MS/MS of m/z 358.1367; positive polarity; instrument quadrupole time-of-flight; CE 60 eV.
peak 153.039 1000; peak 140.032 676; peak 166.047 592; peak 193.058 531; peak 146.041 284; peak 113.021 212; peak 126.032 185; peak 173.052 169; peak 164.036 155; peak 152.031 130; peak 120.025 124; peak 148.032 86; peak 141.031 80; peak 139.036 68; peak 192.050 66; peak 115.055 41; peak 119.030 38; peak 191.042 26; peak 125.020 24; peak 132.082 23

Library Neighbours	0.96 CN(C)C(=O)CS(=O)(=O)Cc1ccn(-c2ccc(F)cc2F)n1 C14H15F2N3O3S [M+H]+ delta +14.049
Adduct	[M+H]+
Formula	C19H17F2N3O2
Fragments	193.058 C10H7F2N2+; 192.050 C10H6F2N2+; 113.021 C6H3F2+
Smiles	CNC(=O)Cc1cccc(OCc2ccn(-c3ccc(F)cc3F)n2)c1
